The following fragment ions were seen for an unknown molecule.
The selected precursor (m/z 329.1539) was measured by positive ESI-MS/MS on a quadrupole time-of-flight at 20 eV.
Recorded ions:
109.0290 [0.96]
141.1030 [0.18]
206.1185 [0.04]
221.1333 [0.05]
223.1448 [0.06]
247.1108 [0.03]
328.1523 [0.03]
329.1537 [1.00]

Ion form [M+H]+; neutral M computed as 329.1539 - 1.0073 = 328.1466.
Elemental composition C15H24N2O4S (+2.9 ppm, RDBE 5), picked from 50 formulas within 10 ppm.
Reading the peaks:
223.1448 C12H19N2O2+, loss of C3H6O2S
221.1333 C9H21N2O2S+, loss of C6H4O2
206.1185 C12H16NO2+, loss of C3H9NO2S
141.1030 C7H13N2O+, loss of C8H12O3S
109.0290 C6H5O2+, loss of C9H20N2O2S
On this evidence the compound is N-{[1-(2-methylfuran-3-carbonyl)piperidin-3-yl]methyl}propane-2-sulfonamide (C15H24N2O4S), SMILES Cc1occc1C(=O)N1CCCC(CNS(=O)(=O)C(C)C)C1.
